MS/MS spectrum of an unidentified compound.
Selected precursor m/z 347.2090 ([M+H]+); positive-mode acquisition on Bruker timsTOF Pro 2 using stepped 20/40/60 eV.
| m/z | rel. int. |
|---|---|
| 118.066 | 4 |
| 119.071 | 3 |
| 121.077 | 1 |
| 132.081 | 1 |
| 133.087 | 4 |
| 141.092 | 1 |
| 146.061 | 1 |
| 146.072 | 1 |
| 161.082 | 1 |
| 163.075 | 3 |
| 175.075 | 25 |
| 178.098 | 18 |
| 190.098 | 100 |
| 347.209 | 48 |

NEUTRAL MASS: 346.2005
FORMULA: C18H26N4O3
RDBE: 8
GROUPS: amide; pyridine; pyrazole
SMILES: C(C)C1CC(C(=O)NCc2c(C)nc3c(c2C)c(=O)[nH]n3C)CCO1
